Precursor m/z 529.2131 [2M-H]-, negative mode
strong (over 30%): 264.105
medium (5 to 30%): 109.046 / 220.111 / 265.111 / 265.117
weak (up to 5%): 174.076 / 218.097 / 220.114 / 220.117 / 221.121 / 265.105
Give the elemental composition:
C14H16FNO3
Output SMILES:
c1(C)ccc(C(=O)N(CC(=O)O)CC2CC2)cc1F
MS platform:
Bruker timsTOF Pro 2
Collision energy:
20/40/60 eV combined
CCS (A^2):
228.5
